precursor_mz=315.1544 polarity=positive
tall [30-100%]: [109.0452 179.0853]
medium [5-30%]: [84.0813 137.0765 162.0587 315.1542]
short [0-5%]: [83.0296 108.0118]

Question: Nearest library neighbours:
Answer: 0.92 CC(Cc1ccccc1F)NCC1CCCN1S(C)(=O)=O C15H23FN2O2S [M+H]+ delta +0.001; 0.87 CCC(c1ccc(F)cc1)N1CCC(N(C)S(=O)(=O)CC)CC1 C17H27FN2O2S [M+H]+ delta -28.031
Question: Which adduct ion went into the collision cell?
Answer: [M+H]+
Question: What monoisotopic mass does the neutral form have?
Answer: 314.1464
Question: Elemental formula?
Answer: C15H23FN2O2S
Question: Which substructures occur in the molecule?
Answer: secondary amine, sulfonamide, benzene ring, pyrrolidine, aryl fluoride
Question: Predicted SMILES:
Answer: CCC(NCC1CCCN1S(C)(=O)=O)c1ccccc1F
Question: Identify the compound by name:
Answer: [1-(2-fluorophenyl)propyl]({[(2R)-1-methanesulfonylpyrrolidin-2-yl]methyl})amine
Question: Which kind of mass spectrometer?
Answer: Bruker timsTOF Pro 2
Question: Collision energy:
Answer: 20/40/60 eV combined
